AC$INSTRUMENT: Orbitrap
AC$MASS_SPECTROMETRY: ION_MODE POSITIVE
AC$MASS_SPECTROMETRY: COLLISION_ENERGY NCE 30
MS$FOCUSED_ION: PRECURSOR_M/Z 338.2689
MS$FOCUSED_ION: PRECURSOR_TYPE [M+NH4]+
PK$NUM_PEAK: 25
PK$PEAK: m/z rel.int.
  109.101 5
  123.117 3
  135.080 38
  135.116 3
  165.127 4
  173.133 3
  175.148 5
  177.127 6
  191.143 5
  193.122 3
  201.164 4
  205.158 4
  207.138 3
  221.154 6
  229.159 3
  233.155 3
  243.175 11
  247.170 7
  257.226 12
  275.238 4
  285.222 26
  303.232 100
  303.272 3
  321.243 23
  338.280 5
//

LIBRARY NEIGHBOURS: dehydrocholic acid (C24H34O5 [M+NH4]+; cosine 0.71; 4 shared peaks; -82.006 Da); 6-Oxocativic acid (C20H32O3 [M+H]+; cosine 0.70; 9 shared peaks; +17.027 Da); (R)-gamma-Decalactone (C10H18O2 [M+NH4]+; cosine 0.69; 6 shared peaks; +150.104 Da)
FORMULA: C20H32O3
NEUTRAL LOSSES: H3N (ammonia from the adduct) to 321.243
CLASS: Diterpenoids
GROUPS: carboxylic acid; ketone
SMILES: CC1=CC(=O)CC2C1(C)CCC(C)C2(C)CCC(C)CC(=O)O
NAME: DITERPENE DERIV 329
MAIN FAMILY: Asteraceae
